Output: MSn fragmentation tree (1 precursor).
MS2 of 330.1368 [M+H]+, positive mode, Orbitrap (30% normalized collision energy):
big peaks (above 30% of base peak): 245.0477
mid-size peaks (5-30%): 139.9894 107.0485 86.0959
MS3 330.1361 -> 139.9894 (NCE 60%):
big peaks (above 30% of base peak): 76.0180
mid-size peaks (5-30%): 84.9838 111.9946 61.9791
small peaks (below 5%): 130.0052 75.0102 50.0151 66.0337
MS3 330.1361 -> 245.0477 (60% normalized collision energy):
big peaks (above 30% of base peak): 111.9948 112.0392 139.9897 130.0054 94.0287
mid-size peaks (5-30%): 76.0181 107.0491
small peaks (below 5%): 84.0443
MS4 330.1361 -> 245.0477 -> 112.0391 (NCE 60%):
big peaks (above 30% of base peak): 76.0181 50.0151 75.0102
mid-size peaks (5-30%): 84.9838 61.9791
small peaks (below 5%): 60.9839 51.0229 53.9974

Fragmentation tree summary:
C18H21ClN3O+ -(C12H18N2)-> C6H3ClNO+
C18H21ClN3O+ -(C5H11N)-> C13H10ClN2O+
Question: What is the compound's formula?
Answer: C18H20ClN3O
Question: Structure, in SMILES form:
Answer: c1ccnc(Cl)c1C(=O)Nc1ccc(CN2CCCCC2)cc1
